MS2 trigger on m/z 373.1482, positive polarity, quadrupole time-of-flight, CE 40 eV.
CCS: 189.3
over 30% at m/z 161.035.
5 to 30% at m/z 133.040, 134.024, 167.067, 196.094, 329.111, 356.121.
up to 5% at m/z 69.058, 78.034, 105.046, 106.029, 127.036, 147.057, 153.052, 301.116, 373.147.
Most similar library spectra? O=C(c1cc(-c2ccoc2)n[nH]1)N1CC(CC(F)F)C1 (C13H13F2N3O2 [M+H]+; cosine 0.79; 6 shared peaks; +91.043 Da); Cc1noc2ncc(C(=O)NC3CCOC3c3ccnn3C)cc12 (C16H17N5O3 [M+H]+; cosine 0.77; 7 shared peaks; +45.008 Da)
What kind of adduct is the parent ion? [M+H]+
Molecular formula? C19H18F2N4O2
From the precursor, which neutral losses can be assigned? H3N (ammonia) to 356.121
SMILES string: Cc1noc2ncc(C(=O)NC3CNCCC3c3ccc(F)c(F)c3)cc12
Library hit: rac-N-[(3R,4S)-4-(3,4-difluorophenyl)piperidin-3-yl]-3-methyl-[1,2]oxazolo[5,4-b]pyridine-5-carboxamide
